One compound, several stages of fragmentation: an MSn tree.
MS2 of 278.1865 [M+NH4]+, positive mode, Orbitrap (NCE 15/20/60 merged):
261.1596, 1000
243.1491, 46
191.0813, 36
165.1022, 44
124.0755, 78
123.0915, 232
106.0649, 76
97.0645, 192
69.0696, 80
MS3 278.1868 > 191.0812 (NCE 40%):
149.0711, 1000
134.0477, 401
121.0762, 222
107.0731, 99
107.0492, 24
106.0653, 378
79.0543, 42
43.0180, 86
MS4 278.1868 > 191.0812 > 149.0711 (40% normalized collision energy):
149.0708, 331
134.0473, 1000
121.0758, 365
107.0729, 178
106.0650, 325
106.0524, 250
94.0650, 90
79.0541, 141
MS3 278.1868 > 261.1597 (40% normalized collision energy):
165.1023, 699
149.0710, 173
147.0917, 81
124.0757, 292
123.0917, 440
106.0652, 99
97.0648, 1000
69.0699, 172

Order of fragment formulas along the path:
C15H24N3O2+ -(C5H13N)-> C10H11N2O2+ -(C2H2O)-> C8H9N2O+
C15H24N3O2+ -(H3N)-> C15H21N2O2+
{"formula": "C15H20N2O2", "smiles": "CC(=O)Nc1cccc(NC(=O)C2CC2(C)C)c1C"}
